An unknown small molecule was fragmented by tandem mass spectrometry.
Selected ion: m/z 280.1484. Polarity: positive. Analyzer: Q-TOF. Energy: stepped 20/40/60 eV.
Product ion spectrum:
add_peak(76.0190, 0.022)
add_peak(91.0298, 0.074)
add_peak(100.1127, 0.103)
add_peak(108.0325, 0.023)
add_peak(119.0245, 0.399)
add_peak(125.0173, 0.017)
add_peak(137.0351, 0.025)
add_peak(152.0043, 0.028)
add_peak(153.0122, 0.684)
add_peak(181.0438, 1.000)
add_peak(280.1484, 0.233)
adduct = [M+H]+
neutral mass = 279.1405
precursor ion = C14H22N3OS+
fragments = 181.0438 C8H9N2OS+, 153.0122 C6H5N2OS+, 119.0245 C6H3N2O+, 100.1127 C6H14N+, 91.0298 C5H3N2+
formula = C14H21N3OS
rdbe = 6
groups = urea, thioether, pyridine
smiles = c1cc(NC(=O)N2CCCCCC2)cnc1SCC
